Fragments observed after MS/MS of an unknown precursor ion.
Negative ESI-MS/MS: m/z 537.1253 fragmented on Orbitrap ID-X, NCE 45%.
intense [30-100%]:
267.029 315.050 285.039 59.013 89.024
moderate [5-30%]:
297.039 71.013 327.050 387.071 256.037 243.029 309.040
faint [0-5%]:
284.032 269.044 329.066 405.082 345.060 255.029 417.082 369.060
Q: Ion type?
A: [M-H]-
Q: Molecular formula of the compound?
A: C24H26O14
Q: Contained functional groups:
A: phenol, alcohol, benzene ring
Q: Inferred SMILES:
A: O=c1c2cc(O)ccc2oc2cc(O)c(C3OC(CO)C(O)C(O)C3OC3OCC(O)(CO)C3O)c(O)c12
Q: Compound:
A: Sibiricaxanthone B
Q: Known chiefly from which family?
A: Polygalaceae
